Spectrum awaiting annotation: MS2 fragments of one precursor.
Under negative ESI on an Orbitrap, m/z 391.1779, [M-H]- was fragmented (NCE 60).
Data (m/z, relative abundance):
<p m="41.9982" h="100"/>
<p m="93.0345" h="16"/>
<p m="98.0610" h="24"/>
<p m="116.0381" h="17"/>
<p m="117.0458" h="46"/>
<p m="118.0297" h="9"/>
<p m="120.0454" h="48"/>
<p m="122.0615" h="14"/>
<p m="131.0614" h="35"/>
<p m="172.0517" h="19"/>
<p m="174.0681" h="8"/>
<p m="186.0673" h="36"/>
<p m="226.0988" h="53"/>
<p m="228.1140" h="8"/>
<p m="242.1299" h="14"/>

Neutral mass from [M-H]-: 391.1779 + 1.0073 = 392.1852 Da.
My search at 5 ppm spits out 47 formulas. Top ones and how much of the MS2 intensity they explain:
C22H24N4O3 +0.9 ppm, 100%
C15H24N10OS -0.9 ppm, 100%
C19H25FN4O4 -2.1 ppm, 100%
C17H25ClN8O +3.0 ppm, 100%
C16H25N8O2P +3.5 ppm, 100%
Rather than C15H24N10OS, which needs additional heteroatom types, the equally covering C22H24N4O3 is selected (+0.9 ppm, RDBE 13).
With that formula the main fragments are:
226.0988 C13H12N3O-, loss of C9H11NO2
186.0673 C10H8N3O-, loss of C12H15NO2
131.0614 C8H7N2-, loss of C14H16N2O3
120.0454 C7H6NO-, loss of C15H17N3O2
117.0458 C7H5N2-, loss of C15H18N2O3
98.0610 C5H8NO-, loss of C17H15N3O2
41.9982 CNO-, loss of C21H23N3O2; cyanate
In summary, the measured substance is O(C)c1ccccc1CNC(=O)C1CCCN(C(=O)c2ccc3[nH]ncc3c2)C1, of composition C22H24N4O3.
